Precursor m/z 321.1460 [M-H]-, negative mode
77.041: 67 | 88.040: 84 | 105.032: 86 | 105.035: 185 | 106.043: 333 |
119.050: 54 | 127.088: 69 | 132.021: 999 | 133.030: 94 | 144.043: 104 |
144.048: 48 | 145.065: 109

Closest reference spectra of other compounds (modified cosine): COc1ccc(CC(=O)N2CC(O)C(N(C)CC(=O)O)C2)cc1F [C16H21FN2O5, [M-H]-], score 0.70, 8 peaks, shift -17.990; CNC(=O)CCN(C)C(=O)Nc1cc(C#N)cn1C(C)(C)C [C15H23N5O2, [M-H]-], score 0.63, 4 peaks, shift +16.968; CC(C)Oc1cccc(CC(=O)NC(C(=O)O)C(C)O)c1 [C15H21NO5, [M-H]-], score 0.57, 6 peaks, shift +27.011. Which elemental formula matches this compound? C16H22N2O5. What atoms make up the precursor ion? C16H21N2O5-. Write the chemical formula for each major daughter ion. 145.065 C10H9O-, 133.030 C8H5O2-, 132.021 C8H4O2-, 127.088 C6H11N2O-, 106.043 C7H6O-, 105.035 C7H5O-, 88.040 C3H6NO2-, 77.041 C6H5-. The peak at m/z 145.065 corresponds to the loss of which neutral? C6H12N2O4. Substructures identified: carboxylic acid; amide; alcohol; methoxy; tertiary amine; benzene ring; pyrrolidine. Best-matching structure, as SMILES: COc1ccc(CC(=O)N2CC(O)C(N(C)CC(=O)O)C2)cc1. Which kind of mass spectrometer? Bruker timsTOF Pro 2. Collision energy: 60 eV. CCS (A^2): 184.3.
